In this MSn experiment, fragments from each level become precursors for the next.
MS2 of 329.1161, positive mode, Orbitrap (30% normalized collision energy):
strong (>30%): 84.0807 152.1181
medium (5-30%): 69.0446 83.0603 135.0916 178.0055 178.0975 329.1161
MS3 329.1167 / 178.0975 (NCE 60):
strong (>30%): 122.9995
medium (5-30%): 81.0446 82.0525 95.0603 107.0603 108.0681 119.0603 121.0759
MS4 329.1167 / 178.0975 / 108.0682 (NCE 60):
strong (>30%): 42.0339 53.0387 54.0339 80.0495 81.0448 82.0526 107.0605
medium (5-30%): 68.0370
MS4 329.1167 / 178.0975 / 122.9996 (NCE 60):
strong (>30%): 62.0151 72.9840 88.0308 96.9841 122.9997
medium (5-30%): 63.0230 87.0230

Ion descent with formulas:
C17H18ClN4O+, minus C8H6ClN gives C9H12N3O+, minus C3H4NO gives C6H8N2+
Q: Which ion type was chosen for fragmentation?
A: [M+H]+
Q: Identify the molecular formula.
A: C17H17ClN4O
Q: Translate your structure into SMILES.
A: O=C(c1cc2cc(Cl)ccc2[nH]1)N1CCCCC1c1ncc[nH]1
